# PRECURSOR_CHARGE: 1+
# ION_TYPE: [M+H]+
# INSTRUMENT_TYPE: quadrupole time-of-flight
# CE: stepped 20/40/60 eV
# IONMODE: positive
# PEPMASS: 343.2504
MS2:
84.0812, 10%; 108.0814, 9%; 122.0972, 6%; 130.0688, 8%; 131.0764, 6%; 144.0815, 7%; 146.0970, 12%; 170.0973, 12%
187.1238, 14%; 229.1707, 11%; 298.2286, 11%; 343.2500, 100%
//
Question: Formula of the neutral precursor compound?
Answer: C20H30N4O
Question: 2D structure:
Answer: C1(C(N)=O)CCCN1Cc1cccc(NC2CC(C)N(C3CC3)C2)c1
Question: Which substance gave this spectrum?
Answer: 1-({3-[(1-cyclopropyl-5-methylpyrrolidin-3-yl)amino]phenyl}methyl)pyrrolidine-2-carboxamide
